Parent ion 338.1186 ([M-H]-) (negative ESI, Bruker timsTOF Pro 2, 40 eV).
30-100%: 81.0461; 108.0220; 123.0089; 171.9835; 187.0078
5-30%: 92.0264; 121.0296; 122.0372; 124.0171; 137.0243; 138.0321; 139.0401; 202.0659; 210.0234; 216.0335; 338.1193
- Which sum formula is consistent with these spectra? C15H21N3O4S
- What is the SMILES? COc1ccc(OC)c(S(=O)(=O)NCCCn2ccnc2C)c1
